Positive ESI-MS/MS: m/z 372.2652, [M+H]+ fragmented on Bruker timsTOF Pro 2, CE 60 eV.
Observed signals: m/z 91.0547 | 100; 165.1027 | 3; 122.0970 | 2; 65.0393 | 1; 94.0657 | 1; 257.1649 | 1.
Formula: C22H33N3O2
Diagnostic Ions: 91.0547 = benzyl/tropylium
Name: rac-3-[(3aR,7aS)-2-benzyl-octahydro-1H-isoindol-5-yl]-1-methyl-1-(oxan-4-yl)urea
Smiles: CN(C(=O)NC1CCC2CN(Cc3ccccc3)CC2C1)C1CCOCC1
